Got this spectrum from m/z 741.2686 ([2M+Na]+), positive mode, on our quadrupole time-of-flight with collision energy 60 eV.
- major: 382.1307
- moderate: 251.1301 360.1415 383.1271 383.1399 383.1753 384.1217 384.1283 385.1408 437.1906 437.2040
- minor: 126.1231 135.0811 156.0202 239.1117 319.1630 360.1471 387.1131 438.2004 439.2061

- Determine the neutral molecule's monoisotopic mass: 359.1401
- Deduce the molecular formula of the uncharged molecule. C19H22ClN3O2
- What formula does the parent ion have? C38H44Cl2N6NaO4+
- Fragment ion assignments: 156.0202 C7H7ClNO+
- Rings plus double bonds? 10
- Annotated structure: COc1ncc(CNC(=O)N2CC(Cc3cccc(C)c3)C2)cc1Cl
